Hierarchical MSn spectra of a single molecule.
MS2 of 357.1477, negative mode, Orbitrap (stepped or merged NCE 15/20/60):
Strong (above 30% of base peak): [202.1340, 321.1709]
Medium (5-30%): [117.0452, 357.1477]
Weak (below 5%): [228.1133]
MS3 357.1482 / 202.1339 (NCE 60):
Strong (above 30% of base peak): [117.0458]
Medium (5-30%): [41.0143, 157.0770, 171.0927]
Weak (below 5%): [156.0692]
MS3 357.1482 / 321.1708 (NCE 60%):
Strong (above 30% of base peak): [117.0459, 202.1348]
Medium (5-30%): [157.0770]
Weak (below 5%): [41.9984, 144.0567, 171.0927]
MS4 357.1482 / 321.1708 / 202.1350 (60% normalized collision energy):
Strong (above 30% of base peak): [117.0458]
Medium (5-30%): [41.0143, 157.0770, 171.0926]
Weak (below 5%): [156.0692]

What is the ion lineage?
C19H22ClN4O-, minus C7H6ClNO gives C12H16N3-
C19H22ClN4O-, minus ClH gives C19H21N4O-, minus C7H5NO gives C12H16N3-
Q: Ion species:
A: [M+Cl]-
Q: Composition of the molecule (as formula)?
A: C19H22N4O
Q: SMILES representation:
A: c1ccc(NC(=O)NC(c2nc3ccccc3[nH]2)C(C)CC)cc1
